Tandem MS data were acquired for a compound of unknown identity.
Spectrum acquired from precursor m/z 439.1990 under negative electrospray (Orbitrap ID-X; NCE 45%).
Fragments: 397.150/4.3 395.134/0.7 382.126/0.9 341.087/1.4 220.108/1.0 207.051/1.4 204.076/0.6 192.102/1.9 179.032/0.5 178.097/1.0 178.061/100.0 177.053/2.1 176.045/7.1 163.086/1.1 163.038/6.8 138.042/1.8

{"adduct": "[M-H]-", "precursor_ion": "C23H27N4O5-", "fragments": "397.150 C20H21N4O5-", "formula": "C23H28N4O5", "rdbe": "12", "groups": "ester; amide; benzene ring; pyrimidine", "smiles": "CCCCOC(=O)c1ccc(NC(=O)c2cc3c(=O)n(C)c(=O)n(C)c3n2CCC)cc1"}
